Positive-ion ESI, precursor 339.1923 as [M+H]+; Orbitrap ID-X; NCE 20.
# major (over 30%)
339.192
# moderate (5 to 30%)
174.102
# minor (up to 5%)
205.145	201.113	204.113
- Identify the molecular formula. C18H22N6O
- Groups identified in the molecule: amide, pyrazole
- Molecular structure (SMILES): CN(C(=O)c1cc(C2CC2)[nH]n1)C1CN(c2cc3c(nn2)CCC3)C1
